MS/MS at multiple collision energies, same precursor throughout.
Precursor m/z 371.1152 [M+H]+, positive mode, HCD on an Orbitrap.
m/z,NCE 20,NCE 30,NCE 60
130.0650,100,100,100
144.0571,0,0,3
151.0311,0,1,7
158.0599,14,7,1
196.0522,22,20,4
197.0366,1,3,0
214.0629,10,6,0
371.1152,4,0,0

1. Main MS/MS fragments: 196.0522 C10H11ClNO+, 158.0599 C10H8NO+, 130.0650 C9H8N+
2. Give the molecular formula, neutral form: C20H19ClN2O3
3. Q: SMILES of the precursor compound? O=C(O)CC(CNC(=O)Cc1c[nH]c2ccccc12)c1ccc(Cl)cc1
